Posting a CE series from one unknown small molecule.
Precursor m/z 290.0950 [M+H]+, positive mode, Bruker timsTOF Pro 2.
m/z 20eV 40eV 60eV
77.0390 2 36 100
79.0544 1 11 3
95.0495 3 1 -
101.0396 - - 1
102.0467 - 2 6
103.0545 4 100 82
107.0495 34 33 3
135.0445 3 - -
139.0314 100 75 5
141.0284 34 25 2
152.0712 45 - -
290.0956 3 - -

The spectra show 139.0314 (C8H8Cl+) as the strongest signal at low energy, with 77.0390 (C6H5+) taking its place at high energy.
- Interpreted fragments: 152.0712 C8H10NO2+, 139.0314 C8H8Cl+, 107.0495 C7H7O+, 103.0545 C8H7+, 79.0544 C6H7+, 77.0390 C6H5+
- What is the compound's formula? C16H16ClNO2
- Resolved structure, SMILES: CC(NC(=O)COc1ccccc1)c1ccccc1Cl
- Substance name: N-[1-(2-chlorophenyl)ethyl]-2-phenoxyacetamide
